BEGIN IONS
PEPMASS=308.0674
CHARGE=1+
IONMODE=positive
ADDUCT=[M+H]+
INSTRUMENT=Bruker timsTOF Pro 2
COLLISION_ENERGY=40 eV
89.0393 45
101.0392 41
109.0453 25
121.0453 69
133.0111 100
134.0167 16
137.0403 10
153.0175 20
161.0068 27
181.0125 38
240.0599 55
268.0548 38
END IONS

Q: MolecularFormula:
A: C14H11F2N3OS
Q: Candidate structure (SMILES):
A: FC(F)Oc1ccccc1-c1csc(-c2cnn(C)c2)n1
